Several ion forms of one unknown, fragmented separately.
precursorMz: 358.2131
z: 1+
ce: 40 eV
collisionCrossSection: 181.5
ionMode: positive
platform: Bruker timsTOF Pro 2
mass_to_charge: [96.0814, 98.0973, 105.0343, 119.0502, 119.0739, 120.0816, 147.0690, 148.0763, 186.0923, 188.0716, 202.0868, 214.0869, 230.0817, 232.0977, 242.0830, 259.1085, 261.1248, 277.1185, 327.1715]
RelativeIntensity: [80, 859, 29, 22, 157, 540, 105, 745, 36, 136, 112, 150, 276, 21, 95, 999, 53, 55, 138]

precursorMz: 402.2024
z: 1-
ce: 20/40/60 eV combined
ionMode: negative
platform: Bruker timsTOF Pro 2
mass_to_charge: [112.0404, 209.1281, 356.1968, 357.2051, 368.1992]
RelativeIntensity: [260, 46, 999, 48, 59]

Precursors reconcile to 357.2058 from 358.2131 as [M+H]+, 357.2042 from 402.2024 as [M+HCOO]-.
formula	C20H27N3O3
fragments	from the [M+H]+ precursor, 259.1085 C14H15N2O3+; 230.0817 C13H12NO3+; 148.0763 C9H10NO+; 120.0816 C8H10N+; 98.0973 C6H12N+
smiles	CNC(=O)c1ccc(CN(C)C(=O)C2CC(=O)N(C3CCCC3)C2)cc1
